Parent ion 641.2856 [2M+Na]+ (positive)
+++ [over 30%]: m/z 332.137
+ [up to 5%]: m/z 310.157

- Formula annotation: C18H19N3O2
- Degree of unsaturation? 11
- Instrument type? Bruker timsTOF Pro 2
- Collision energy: 20 eV
- Collision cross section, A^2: 250.3
